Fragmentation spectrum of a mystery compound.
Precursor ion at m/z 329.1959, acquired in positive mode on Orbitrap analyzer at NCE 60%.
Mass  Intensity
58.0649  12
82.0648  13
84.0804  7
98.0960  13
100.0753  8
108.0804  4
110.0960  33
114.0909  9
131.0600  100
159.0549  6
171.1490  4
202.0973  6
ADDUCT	[M+H]+
FRAGMENTS	131.0600 C8H7N2+, 114.0909 C6H12NO+, 110.0960 C7H12N+, 100.0753 C5H10NO+, 98.0960 C6H12N+, 84.0804 C5H10N+, 82.0648 C5H8N+, 58.0649 C3H8N+
FORMULA	C18H24N4O2
RDBE	9
SMILES	CCN1CCC2OCCN(C(=O)Cc3ccc4cn[nH]c4c3)C2C1
